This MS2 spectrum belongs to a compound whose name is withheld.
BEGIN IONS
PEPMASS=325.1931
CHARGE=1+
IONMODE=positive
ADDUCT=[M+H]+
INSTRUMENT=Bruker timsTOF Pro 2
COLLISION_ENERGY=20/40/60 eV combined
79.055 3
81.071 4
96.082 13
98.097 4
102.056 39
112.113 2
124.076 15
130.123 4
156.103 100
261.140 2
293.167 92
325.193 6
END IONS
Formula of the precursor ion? C17H26FN2O3+
Determine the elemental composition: C17H25FN2O3
SMILES: O(C)CC1CCCN(C(=O)NCC(OC)c2ccc(F)cc2)C1
